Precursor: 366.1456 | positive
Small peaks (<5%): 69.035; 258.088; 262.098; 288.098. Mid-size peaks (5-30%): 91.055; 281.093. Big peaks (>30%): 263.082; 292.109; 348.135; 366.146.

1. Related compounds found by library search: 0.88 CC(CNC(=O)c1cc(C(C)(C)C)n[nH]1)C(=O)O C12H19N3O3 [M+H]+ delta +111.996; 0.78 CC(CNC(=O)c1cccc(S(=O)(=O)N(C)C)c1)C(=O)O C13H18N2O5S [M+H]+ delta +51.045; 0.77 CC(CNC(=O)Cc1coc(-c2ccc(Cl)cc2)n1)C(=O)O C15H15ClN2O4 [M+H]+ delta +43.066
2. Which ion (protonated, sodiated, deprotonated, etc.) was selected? [M+H]+
3. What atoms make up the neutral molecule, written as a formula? C20H19N3O4
4. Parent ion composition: C20H20N3O4+
5. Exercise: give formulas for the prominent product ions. 348.135 C20H18N3O3+; 292.109 C17H14N3O2+; 263.082 C16H11N2O2+
6. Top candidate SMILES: CC(CNC(=O)c1nn(Cc2ccccc2)c(=O)c2ccccc12)C(=O)O
7. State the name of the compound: (2S)-3-[(3-benzyl-4-oxo-3,4-dihydrophthalazin-1-yl)formamido]-2-methylpropanoic acid
8. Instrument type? Bruker timsTOF Pro 2
9. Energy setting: 20 eV
10. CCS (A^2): 186.0
